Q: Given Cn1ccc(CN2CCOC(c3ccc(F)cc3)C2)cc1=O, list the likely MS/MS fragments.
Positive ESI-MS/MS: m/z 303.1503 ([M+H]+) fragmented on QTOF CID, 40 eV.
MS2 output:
peak	m/e	relative abundance	annotation
1	78.034	3	C5H4N+
2	94.066	9	C6H8N+
3	103.055	6	C8H7+
4	109.045	12	C7H6F+
5	110.060	100	C6H8NO+
6	123.065	21
7	124.073	6
8	135.055	8	C7H7N2O+
9	136.055	5	C8H7FN+
10	146.061	3
11	147.061	3	C10H8F+
12	148.056	3	C9H7FN+
13	149.064	3	C9H8FN+
14	150.072	15	C9H9FN+
15	162.071	3	C10H9FN+
16	164.087	11	C10H11FN+
17	181.091	3	C10H12FNO+
18	194.099	8	C11H13FNO+
19	242.099	4	C15H13FNO+
Collision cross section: 172.2
